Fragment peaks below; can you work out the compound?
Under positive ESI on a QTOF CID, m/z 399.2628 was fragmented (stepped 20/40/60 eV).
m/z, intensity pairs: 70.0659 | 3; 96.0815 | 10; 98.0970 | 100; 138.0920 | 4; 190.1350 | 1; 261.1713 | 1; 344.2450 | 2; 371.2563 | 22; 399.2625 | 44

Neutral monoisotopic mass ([M+H]+): 399.2628 - 1.0073 = 398.2555 Da
Q: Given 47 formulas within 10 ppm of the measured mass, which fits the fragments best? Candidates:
C20H30N8O +3.2 ppm, 100%
C24H34N2O3 -3.6 ppm, 100%
C20H38N4S2 +4.4 ppm, 100%
Coverage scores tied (C20H30N8O, C24H34N2O3); formula set to C20H30N8O (+3.2 ppm, RDBE 10).
Interpretation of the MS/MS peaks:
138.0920 C8H12NO+, loss of C12H19N7
98.0970 C6H12N+, loss of C14H19N7O
96.0815 C6H10N+, loss of C14H21N7O
Fragment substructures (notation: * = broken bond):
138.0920 *C(=O)CCN1CCCCC1
98.0970 *CN1CCCCC1
96.0815 *CN1CCCCC1
Everything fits O=C(CCN1CCCCC1)NCC1CC2CCC(C1)N2c1nccn2nnnc12, a C20H30N8O molecule.
